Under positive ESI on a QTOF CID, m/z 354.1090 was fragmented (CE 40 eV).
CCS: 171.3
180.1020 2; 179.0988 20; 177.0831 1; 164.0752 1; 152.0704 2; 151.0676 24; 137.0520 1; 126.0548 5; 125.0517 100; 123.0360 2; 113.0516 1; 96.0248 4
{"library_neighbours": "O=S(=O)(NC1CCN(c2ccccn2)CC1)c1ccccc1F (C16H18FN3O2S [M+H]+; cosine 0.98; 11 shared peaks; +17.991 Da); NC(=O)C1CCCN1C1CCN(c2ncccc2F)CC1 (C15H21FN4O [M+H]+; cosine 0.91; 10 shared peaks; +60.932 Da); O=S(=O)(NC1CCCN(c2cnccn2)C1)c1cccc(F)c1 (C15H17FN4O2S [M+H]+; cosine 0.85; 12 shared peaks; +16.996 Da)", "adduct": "[M+H]+", "candidate_formulas": "C10H23Cl2F2N5S (-0.6 ppm), C11H12F5N7O (-1.8 ppm), C16H17F2N3O2S (+2.2 ppm), C11H18ClF2N7S (+4.6 ppm), C11H12FN9O4 (+5.9 ppm); 95 CHNOPSFCl formulas within 10 ppm", "formula": "C16H17F2N3O2S", "fragments": "96.0248 C5H3FN+", "smiles": "O=S(=O)(NC1CCN(c2ncccc2F)CC1)c1ccc(F)cc1"}
